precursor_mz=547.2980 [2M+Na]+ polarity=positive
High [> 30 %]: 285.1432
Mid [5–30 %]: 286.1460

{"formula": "C12H18N6O", "precursor_ion": "C24H36N12NaO2+", "instrument": "Bruker timsTOF Pro 2", "collision_energy": "60 eV", "ccs": "249.8"}
